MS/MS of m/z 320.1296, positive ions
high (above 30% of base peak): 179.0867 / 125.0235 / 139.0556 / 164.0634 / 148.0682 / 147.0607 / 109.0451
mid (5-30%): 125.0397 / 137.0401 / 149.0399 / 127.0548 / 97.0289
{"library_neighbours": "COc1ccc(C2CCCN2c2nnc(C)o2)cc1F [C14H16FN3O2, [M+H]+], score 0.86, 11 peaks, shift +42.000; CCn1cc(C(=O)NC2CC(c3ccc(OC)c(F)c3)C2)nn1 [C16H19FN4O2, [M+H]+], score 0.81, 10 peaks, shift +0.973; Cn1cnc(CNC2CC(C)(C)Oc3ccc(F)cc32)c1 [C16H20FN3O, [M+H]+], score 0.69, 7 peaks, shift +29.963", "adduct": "[M+H]+", "formula": "C17H18FNO4", "fragments": "179.0867 C11H12FO+, 164.0634 C10H9FO+, 148.0682 C10H9F+, 147.0607 C10H8F+, 139.0556 C8H8FO+, 125.0397 C7H6FO+, 125.0235 C6H5O3+, 109.0451 C7H6F+", "smiles": "COc1ccc(C2CCCN2Cc2ccoc2C(=O)O)cc1F", "instrument": "Bruker timsTOF Pro 2", "collision_energy": "40 eV", "ccs": "169.0"}
